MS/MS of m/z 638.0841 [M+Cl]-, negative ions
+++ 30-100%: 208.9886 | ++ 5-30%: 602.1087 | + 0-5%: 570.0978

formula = C27H23F6NO6S
precursor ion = C27H23ClF6NO6S-
fragments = 602.1087 C27H22F6NO6S-; 208.9886 C7H4F3O2S-
neutral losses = ClH (hydrogen chloride) to 602.1087
smiles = CC(C)(CC1CN(S(=O)(=O)c2cccc(C(F)(F)F)c2)c2cc(-c3cc(F)cc(OC(F)F)c3)ccc2O1)C(=O)O
name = Cintirorgon
instrument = Orbitrap ID-X
collision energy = NCE 20%
